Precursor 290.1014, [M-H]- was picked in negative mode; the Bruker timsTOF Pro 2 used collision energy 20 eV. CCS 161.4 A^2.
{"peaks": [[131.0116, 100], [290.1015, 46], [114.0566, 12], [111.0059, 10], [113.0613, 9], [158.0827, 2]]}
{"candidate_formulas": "C6H16F3N7OS (-0.8 ppm), C13H16F3NO3 (+1.5 ppm), C9H18N5O4P (-3.3 ppm), C10H17N3O7 (+7.0 ppm), C12H22NO3PS (+9.9 ppm); 32 CHNOPSFCl formulas within 10 ppm", "formula": "C13H16F3NO3", "smiles": "COCC(C)(CCO)NC(=O)c1cc(F)c(F)cc1F", "name": "2,4,5-trifluoro-N-(4-hydroxy-1-methoxy-2-methylbutan-2-yl)benzamide"}
